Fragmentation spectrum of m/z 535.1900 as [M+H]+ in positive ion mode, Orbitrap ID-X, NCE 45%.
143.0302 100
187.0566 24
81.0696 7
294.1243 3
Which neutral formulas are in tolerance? C27H24F2N6O4 (0.0 ppm), C18H36Cl2F4N4O3S (+1.1 ppm), C20H30F4N2O10 (-1.7 ppm), C20H30N4O13 (+3.3 ppm); 258 CHNOPSFCl formulas within 5 ppm. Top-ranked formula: C27H24F2N6O4. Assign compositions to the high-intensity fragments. 187.0566 C9H9F2O2+, 143.0302 C7H5F2O+. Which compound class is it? Indazoles. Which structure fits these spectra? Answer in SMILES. COc1cnccc1Nc1nc(-c2nn(Cc3c(F)cc(OCCO)cc3F)c3ccccc23)ncc1OC.
